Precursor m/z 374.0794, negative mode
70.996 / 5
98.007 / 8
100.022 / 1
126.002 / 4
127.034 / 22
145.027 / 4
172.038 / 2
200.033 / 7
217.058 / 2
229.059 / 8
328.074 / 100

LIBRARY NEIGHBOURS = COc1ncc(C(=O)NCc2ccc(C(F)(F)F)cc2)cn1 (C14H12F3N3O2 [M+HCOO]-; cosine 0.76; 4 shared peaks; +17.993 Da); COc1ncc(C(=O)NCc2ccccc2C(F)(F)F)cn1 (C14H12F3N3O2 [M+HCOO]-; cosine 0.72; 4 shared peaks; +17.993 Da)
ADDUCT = [M+HCOO]-
CANDIDATE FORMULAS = C14H14F3N3OS (+0.7 ppm), C18H16ClNO3 (-2.0 ppm), C13H22Cl2FNOS (+8.7 ppm); 73 CHNOPSFCl formulas within 10 ppm
FORMULA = C14H14F3N3OS
NEUTRAL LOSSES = CH2O2 (formic acid from the adduct) to 328.074
SMILES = c1(CNC(=O)NCc2scnc2C)cccc(C(F)(F)F)c1
INSTRUMENT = Bruker timsTOF Pro 2
COLLISION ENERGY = 20/40/60 eV combined
CCS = 184.3
